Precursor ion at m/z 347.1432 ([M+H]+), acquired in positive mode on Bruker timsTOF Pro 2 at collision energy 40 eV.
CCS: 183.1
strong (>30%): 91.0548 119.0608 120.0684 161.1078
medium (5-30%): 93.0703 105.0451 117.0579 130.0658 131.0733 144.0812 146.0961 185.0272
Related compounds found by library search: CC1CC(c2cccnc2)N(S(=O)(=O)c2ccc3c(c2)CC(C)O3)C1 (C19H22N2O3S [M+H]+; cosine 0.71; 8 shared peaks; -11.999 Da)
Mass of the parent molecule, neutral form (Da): 346.1351
Write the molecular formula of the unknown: C18H22N2O3S
Proposed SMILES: COc1ccc(C)cc1S(=O)(=O)N1CC(C)CC1c1cccnc1
Chemical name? 3-[1-(2-methoxy-5-methylbenzenesulfonyl)-4-methylpyrrolidin-2-yl]pyridine
